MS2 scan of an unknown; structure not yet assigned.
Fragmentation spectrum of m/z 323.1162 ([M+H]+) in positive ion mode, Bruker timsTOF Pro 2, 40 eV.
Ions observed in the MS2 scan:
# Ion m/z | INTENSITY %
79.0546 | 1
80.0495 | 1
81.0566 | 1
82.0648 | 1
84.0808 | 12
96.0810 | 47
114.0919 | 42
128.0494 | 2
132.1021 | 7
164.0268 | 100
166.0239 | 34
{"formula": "C16H19ClN2O3", "smiles": "C1CCN(C(=O)Cc2c[nH]c3cccc(Cl)c23)CC1(O)CO"}
